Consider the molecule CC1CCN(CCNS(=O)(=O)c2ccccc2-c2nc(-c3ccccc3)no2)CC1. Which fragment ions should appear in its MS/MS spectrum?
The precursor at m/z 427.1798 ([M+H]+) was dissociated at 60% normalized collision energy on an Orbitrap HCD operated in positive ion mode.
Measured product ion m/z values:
MZ | 210.0220 | 126.1273 | 84.0803 | 117.0443 | 58.0648 | 168.9952 | 112.1116 | 146.0596 | 69.0695 | 184.0062 | 153.0002 | 183.0110 | 55.0539 | 56.0492 | 285.0333 | 120.0440
Intensity | 100 | 74 | 33 | 29 | 22 | 15 | 13 | 12 | 10 | 10 | 8 | 8 | 8 | 7 | 6 | 5
